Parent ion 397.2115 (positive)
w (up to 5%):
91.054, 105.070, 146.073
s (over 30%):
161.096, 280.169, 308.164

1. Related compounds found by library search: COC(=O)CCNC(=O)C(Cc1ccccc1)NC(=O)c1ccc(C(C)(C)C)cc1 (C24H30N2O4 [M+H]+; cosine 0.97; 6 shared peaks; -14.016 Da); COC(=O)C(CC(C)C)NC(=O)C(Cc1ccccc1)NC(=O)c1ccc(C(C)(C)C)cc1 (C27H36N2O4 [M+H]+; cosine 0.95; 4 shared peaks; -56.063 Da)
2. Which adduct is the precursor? [M+H]+
3. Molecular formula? C23H28N2O4
4. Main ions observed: 308.164 C20H22NO2+, 280.169 C19H22NO+, 161.096 C11H13O+
5. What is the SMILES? COC(=O)CNC(=O)C(Cc1ccccc1)NC(=O)c1ccc(C(C)(C)C)cc1
6. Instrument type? Orbitrap ID-X
7. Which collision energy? stepped or merged NCE 15/20/60
